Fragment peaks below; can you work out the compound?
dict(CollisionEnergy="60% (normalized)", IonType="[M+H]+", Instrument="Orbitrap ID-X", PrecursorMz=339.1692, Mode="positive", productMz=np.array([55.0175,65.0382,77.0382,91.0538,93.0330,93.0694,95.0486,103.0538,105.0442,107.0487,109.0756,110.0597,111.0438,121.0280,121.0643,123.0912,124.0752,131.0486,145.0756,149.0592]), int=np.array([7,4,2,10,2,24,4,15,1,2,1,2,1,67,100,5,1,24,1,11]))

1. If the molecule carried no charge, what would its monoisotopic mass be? 338.1630
2. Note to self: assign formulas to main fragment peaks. 131.0486 C9H7O+; 121.0643 C8H9O+; 121.0280 C7H5O2+; 103.0538 C8H7+; 93.0694 C7H9+
3. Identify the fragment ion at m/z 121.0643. C8H9O+
4. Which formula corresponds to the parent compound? C20H22N2O3
5. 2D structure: CCOc1ccccc1C(=O)Nc1cccc(NC(=O)C2CC2)c1C
6. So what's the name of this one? N-{3-[(cyclopropylcarbonyl)amino]-2-methylphenyl}-2-ethoxybenzamide
